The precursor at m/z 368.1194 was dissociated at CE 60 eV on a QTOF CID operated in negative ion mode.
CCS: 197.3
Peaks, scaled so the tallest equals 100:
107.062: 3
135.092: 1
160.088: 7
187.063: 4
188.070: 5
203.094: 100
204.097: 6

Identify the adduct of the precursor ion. [M-H]-. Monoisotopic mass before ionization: 369.1259. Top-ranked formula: C18H19N5O2S. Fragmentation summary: 160.088 C9H10N3-. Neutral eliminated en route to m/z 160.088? C9H8N2O2S. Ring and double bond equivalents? 12. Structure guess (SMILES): COc1ccc(-c2nsc(NC(=O)c3cnc(C)nc3C(C)C)n2)cc1.
